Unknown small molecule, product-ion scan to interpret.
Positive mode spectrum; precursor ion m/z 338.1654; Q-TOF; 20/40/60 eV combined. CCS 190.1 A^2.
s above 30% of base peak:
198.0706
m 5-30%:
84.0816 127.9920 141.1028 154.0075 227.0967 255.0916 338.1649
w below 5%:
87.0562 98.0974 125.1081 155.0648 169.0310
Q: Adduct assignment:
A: [M+H]+
Q: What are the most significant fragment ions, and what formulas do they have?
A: 198.0706 C8H12N3OS+; 154.0075 C5H4N3OS+; 141.1028 C7H13N2O+
Q: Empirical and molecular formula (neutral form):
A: C15H23N5O2S
Q: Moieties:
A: lactam, urea
Q: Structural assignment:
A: CCC(CC)c1nnc(NC(=O)N2CC(=O)N(CC3CC3)C2)s1
